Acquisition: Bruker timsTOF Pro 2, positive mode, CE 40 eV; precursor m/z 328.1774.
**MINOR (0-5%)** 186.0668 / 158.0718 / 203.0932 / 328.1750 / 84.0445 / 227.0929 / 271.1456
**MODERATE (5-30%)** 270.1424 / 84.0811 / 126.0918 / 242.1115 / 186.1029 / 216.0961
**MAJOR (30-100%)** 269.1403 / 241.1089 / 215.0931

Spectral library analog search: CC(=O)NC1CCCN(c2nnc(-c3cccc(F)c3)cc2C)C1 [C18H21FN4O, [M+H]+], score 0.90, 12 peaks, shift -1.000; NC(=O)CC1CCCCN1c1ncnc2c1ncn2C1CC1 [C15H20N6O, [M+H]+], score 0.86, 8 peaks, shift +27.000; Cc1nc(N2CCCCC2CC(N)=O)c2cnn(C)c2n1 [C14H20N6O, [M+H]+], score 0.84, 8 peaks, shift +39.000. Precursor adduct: [M+H]+. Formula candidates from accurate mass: C17H21N5O2 (+1.8 ppm), C13H26FNO7 (+2.4 ppm), C12H21F4N5O (+5.8 ppm), C14H27F2NO3S (+6.6 ppm), C13H27ClFN3O3 (-7.3 ppm); 30 CHNOPSFCl formulas within 10 ppm. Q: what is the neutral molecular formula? C17H21N5O2. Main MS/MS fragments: 269.1403 C15H17N4O+, 241.1089 C13H13N4O+, 215.0931 C11H11N4O+, 186.1029 C11H12N3+, 186.0668 C10H8N3O+, 158.0718 C9H8N3+, 126.0918 C7H12NO+, 84.0811 C5H10N+. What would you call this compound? N-{1-[5-(4-methyl-6-oxo-1,6-dihydropyrimidin-2-yl)pyridin-2-yl]piperidin-3-yl}acetamide. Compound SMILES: CC(=O)NC1CCCN(c2ccc(-c3nc(C)cc(=O)[nH]3)cn2)C1.
